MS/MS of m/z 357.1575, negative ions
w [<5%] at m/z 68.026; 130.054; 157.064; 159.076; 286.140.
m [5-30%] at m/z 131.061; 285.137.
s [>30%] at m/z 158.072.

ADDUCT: [M-H]-
NEUTRAL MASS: 358.1641
CANDIDATE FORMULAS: C18H22N4O4 (+1.9 ppm), C16H19FN8O (-5.1 ppm), C18H25ClF2N2O (+6.8 ppm), C15H26N4O4S (-7.5 ppm), C12H27ClN4O6 (+8.0 ppm); 66 CHNOPSFCl formulas within 10 ppm
FORMULA: C18H22N4O4
PRECURSOR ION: C18H21N4O4-
GROUPS: carboxylic acid, amide, benzene ring
SMILES: Cc1cc(-n2cncn2)ccc1C(=O)N(CCC(=O)O)C1CCOCC1
INSTRUMENT: Bruker timsTOF Pro 2
COLLISION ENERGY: 40 eV
CCS: 190.8
